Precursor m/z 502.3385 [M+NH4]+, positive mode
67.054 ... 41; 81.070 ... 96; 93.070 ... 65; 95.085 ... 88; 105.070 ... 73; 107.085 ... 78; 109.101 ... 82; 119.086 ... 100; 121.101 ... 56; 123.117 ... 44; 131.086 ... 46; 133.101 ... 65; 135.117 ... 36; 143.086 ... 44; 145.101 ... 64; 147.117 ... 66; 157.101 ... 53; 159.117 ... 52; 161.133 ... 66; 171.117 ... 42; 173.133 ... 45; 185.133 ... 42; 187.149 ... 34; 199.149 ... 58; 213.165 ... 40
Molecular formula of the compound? C26H44O8
Identify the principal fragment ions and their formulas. 161.133 C12H17+, 147.117 C11H15+, 119.086 C9H11+, 109.101 C8H13+, 107.085 C8H11+, 105.070 C8H9+, 95.085 C7H11+, 81.070 C6H9+
Identify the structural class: Terpene glycosides
What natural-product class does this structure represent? Terpenoids > Diterpenoids
Which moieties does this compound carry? alcohol; glycoside
Structure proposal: C=C1C(OC2OC(CO)C(O)C(O)C2O)CC2C(C)(C)C(O)CCC2(C)C1CCC(C)=CCO
From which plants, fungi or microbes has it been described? Acanthospermum hispidum
Which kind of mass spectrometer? Orbitrap ID-X
Collision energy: 60% (normalized)
